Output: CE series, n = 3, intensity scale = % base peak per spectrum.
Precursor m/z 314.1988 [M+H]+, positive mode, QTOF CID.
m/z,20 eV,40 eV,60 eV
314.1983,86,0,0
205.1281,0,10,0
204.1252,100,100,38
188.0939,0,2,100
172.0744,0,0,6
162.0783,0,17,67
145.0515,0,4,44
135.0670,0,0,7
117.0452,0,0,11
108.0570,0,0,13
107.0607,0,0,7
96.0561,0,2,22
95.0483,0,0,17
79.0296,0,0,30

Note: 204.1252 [C10H14N5+] is the top peak at low CE, replaced by 188.0939 [C9H10N5+] once the energy is high.
fragments: 204.1252 C10H14N5+, 188.0939 C9H10N5+, 162.0783 C7H8N5+, 145.0515 C7H5N4+, 95.0483 C6H7O+, 79.0296 C4H3N2+
formula: C17H23N5O
smiles: c1ccnc(-n2nc(C(C)C)cc2NC(=O)C2CC(C)(C)C2)n1
